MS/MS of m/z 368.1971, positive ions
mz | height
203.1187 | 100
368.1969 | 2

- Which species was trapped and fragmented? [M+H]+
- Possible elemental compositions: C21H25N3O3 (+0.6 ppm), C14H25N9OS (-1.2 ppm), C11H23F6N7 (-5.7 ppm); 47 CHNOPSFCl formulas within 10 ppm
- What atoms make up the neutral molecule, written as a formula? C21H25N3O3
- Major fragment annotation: 203.1187 C12H15N2O+
- Unsaturation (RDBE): 11
- What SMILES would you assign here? CCOc1ccccc1NC(=O)C(C)Nc1cccc(N2CCCC2=O)c1
- Instrument: Bruker timsTOF Pro 2
- Which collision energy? 20 eV
- CCS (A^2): 189.7
